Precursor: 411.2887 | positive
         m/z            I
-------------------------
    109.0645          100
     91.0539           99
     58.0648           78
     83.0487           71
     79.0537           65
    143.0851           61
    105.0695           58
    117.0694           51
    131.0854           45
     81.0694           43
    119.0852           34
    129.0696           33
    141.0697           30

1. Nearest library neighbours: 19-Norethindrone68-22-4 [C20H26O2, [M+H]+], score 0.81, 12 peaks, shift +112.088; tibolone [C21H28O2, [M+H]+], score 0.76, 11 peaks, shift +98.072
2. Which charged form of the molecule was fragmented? [M+H]+
3. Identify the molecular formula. C27H38O3
4. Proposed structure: C#CC1(OC(=O)CCCCCC)CCC2C3CCC4=CC(=O)CCC4C3CCC21C
5. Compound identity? norethisteroneenanthate
6. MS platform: Orbitrap ID-X
7. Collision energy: 60% (normalized)
